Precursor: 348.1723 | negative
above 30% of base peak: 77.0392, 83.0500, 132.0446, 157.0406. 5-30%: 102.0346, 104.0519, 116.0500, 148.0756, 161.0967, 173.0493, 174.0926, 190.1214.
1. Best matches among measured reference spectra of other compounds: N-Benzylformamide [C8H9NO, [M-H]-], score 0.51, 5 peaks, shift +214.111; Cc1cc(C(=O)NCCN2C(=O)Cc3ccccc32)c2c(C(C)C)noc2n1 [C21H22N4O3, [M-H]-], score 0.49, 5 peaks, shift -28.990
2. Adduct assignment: [M-H]-
3. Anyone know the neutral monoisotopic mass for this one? 349.1790
4. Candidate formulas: C21H23N3O2 (+1.6 ppm), C15H25F2N3O4 (-5.0 ppm), C10H23N9O5 (-7.6 ppm); 40 CHNOPSFCl formulas within 10 ppm
5. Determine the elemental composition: C21H23N3O2
6. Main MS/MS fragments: 157.0406 C9H5N2O-; 83.0500 C5H7O-; 77.0392 C6H5-
7. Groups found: amide; nitrile; benzene ring
8. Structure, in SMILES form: CC(C)CC(=O)NC(C(=O)Nc1ccc(CC#N)cc1)c1ccccc1
9. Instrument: Bruker timsTOF Pro 2
10. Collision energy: 60 eV
11. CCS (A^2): 197.6
